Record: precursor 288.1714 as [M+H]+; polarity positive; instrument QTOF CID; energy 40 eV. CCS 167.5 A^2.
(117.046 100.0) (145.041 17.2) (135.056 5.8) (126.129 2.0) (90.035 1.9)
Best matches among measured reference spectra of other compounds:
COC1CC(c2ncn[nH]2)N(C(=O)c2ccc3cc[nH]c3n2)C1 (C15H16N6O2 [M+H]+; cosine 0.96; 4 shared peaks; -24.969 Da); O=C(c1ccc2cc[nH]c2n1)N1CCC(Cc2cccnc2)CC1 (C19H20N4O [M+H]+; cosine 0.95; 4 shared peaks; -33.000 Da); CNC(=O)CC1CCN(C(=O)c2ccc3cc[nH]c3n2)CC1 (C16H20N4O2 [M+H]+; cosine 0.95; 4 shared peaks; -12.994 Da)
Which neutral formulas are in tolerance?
C11H24F3N3S (-0.6 ppm), C16H21N3O2 (+2.6 ppm), C15H26ClNO2 (-3.8 ppm), C11H21F4N3O (+7.1 ppm), C9H18FN9O (+8.0 ppm); 14 CHNOPSFCl formulas within 10 ppm
Which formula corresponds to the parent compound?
C16H21N3O2
Fragment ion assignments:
145.041 C8H5N2O+; 117.046 C7H5N2+
Annotation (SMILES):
CCC1(CO)CCN(C(=O)c2ccc3cc[nH]c3n2)CC1
Putative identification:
(4-ethyl-1-{1H-pyrrolo[2,3-b]pyridine-6-carbonyl}piperidin-4-yl)methanol
